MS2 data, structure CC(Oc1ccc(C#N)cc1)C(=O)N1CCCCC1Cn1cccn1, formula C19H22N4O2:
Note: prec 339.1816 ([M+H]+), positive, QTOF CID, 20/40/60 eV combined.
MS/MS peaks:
MAJOR (over 30%): 153.116 271.145 | MODERATE (5 to 30%): 82.066 97.090 98.097 110.097 125.121 152.108
